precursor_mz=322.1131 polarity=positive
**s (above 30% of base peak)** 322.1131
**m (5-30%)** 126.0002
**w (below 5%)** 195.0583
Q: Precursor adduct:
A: [M+NH4]+
Q: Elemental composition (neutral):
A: C14H13FN4OS
Q: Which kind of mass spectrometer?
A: Orbitrap ID-X
Q: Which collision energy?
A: 20% (normalized)
